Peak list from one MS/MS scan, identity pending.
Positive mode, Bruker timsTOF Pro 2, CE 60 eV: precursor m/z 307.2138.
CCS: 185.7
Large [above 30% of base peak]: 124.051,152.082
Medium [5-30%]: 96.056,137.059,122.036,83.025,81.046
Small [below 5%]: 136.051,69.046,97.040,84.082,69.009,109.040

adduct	[M+H]+
neutral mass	306.2056
precursor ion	C16H27N4O2+
fragments	152.082 C7H10N3O+, 137.059 C8H9O2+, 136.051 C6H6N3O+, 124.051 C5H6N3O+, 122.036 C5H4N3O+, 96.056 C4H6N3+, 83.025 C3H3N2O+, 81.046 C4H5N2+
formula	C16H26N4O2
rdbe	6
groups	urea; piperidine; pyrazole
smiles	n1(C)nc(CC)cc1NC(=O)N1CCC(OCC2CC2)CC1
